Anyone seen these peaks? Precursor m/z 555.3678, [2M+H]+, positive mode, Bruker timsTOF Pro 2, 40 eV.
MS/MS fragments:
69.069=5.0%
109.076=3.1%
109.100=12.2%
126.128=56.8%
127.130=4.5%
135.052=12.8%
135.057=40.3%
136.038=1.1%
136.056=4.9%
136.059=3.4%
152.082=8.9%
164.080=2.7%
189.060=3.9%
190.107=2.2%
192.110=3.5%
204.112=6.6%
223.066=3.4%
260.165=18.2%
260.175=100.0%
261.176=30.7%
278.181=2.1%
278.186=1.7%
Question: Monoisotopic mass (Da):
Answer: 277.1790
Question: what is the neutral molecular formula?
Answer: C15H23N3O2
Question: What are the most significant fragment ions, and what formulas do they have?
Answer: 260.175 C15H22N3O+; 152.082 C7H10N3O+; 135.057 C7H7N2O+; 126.128 C8H16N+; 109.100 C8H13+
Question: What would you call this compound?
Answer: 3-{[1-(1-hydroxy-2-methylpropyl)cyclopropyl]methyl}-1-[(pyridin-3-yl)methyl]urea
Question: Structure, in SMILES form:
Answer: CC(C)C(O)C1(CNC(=O)NCc2cccnc2)CC1
